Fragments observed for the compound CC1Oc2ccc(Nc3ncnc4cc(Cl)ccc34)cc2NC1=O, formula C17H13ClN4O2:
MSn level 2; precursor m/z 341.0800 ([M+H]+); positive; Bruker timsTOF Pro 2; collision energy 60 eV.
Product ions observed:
MID-SIZE PEAKS:
163.006 [C8H4ClN2+] 206.072 235.074 269.058 [C14H10ClN4+]
BIG PEAKS:
207.079 242.048 [C13H9ClN3+] 270.043 [C14H9ClN3O+]
CCS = 184.7
